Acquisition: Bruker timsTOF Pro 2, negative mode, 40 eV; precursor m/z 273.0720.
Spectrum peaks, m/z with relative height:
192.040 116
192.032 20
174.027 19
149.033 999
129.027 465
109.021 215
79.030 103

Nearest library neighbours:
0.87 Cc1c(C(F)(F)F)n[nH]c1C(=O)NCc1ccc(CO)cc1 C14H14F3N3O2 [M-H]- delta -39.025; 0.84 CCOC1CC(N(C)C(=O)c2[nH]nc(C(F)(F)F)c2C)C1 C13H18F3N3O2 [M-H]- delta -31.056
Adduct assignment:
[M-H]-
Possible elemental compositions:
C9H9F3N6O (+1.0 ppm), C9H17F2O5P (+4.0 ppm), C6H16ClFN6OS (+5.1 ppm), C11H15F5S (-8.0 ppm), C12H16FO4P (+8.2 ppm); 41 CHNOPSFCl formulas within 10 ppm
Anyone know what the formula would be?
C9H9F3N6O
Interpreted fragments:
149.033 C5H4F3N2-, 129.027 C5H3F2N2-, 109.021 C5H2FN2-
The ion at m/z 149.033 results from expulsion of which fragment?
C4H4N4O
In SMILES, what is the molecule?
Cc1c(C(F)(F)F)n[nH]c1C(=O)NCc1c[nH]nn1
What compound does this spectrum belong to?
4-methyl-N-[(1H-1,2,3-triazol-4-yl)methyl]-3-(trifluoromethyl)-1H-pyrazole-5-carboxamide
